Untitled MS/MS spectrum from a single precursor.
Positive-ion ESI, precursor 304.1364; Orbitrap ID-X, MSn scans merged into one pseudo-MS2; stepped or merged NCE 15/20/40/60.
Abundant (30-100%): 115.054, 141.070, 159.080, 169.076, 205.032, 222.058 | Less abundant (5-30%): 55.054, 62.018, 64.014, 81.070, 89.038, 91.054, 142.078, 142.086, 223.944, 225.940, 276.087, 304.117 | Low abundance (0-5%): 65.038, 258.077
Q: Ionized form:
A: [M+H]+
Q: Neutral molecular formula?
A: C17H21NO2S
Q: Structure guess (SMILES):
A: Cc1ccc2cc(S(=O)(=O)NC3CCCCC3)ccc2c1
